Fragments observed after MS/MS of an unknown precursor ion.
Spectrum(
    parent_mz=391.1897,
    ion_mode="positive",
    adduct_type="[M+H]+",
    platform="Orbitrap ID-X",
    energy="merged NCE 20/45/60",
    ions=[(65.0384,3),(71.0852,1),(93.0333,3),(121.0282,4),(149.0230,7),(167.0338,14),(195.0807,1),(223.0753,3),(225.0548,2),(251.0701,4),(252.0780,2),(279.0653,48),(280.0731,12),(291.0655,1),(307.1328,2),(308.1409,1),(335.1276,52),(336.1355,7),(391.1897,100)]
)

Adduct [M+H]+ -> M = 391.1897 - 1.0073 = 390.1824 Da
Entry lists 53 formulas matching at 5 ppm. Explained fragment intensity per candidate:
C15H24F2N6O4 -0.7 ppm, 87%
C23H28F2OS -1.2 ppm, 96%
C25H26O4 -1.8 ppm, 100%
C16H28FN4O4P -2.0 ppm, 85%
C18H26N6O2S -3.5 ppm, 83%
Checked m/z 223.0753 again - fits C15H11O2+ under C25H26O4, nothing fits under C23H28F2OS.
Of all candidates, C25H26O4 explains the product ions best (-1.8 ppm, RDBE 13).
Fragment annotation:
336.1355 C21H20O4+, loss of C4H7
335.1276 C21H19O4+, loss of butene (C4H8)
280.0731 C17H12O4+, loss of C8H15
279.0653 C17H11O4+, loss of C8H16
251.0701 C16H11O3+, loss of C9H16O
93.0333 C6H5O+, loss of C19H22O3
Q: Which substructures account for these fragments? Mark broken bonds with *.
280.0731 *Cc1cc(-c2cc(=O)c3cc(C*)c(O)cc3o2)ccc1O
279.0653 *Cc1cc(-c2cc(=O)c3cc(C*)c(O)cc3o2)ccc1O
93.0333 *c1ccc(O)c(*)c1
Here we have Licoflavone B, C25H26O4, whose SMILES is c1c(-c2ccc(O)c(CC=C(C)C)c2)oc2cc(O)c(CC=C(C)C)cc2c1=O.
NPClassifier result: Shikimates and Phenylpropanoids / Flavonoids / Flavones
